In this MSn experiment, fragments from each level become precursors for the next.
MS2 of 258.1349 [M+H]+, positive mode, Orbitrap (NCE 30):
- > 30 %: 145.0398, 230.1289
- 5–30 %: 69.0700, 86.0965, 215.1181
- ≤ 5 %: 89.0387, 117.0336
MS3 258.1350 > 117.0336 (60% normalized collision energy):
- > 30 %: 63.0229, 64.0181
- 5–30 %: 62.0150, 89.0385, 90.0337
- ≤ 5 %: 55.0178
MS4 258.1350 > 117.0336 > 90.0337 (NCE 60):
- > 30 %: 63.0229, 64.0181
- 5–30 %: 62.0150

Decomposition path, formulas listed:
C13H16N5O+ -(C5H11N5)-> C8H5O+
- Composition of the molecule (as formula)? C13H15N5O
- Inferred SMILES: C1CCN(C(=O)c2ccc(-c3nn[nH]n3)cc2)C1C
